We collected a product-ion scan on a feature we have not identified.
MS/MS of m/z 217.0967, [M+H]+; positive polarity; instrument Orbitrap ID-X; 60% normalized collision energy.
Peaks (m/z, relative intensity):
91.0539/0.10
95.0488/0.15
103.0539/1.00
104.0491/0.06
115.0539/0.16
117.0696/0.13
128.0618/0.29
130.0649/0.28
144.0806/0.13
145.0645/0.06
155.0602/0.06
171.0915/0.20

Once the [M+H]+ adduct is accounted for, M = 217.0967 - 1.0073 = 216.0894 Da.
Searched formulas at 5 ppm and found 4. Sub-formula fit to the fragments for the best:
C9H16ClF3 +0.7 ppm, 0%
C7H13ClN6 +1.9 ppm, 6%
C12H12N2O2 -2.1 ppm, 100%
C7H12F4N2O +3.9 ppm, 0%
The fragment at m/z 171.0915 argues against C7H13ClN6, since only C12H12N2O2 gives a fit, namely C11H11N2+.
Best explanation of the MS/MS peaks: C12H12N2O2 (-2.1 ppm, RDBE 8).
Taking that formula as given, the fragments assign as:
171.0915 C11H11N2+, loss of formic acid (or H2O + CO) (CH2O2)
155.0602 C10H7N2+, loss of C2H6O2
Hence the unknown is Cc1nn(CC(=O)O)cc1-c1ccccc1, corresponding to C12H12N2O2.
